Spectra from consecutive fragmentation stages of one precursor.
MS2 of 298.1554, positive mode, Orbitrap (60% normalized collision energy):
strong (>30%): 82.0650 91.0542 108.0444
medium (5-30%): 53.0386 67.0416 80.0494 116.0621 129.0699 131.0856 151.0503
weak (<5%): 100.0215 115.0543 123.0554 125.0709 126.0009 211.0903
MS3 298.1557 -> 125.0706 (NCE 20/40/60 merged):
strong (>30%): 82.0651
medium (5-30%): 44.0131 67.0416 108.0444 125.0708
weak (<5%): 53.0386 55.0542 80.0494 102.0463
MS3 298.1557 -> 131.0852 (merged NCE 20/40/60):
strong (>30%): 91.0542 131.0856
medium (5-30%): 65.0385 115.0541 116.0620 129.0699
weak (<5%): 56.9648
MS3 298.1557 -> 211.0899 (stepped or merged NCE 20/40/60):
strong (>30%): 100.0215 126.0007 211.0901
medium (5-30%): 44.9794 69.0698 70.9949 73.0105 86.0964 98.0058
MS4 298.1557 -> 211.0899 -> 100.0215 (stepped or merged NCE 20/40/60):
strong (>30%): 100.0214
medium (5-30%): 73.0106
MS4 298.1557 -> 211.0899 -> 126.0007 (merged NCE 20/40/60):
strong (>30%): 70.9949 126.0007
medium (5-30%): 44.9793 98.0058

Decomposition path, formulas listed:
C17H20N3O2+ -(C11H11NO)-> C6H9N2O+
C17H20N3O2+ -(C7H9N3O2)-> C10H11+
In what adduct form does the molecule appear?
[M+H]+
Give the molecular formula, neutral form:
C17H19N3O2
SMILES:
Cn1cc(C(N)=O)cc1C(=O)NCC1CC1c1ccccc1
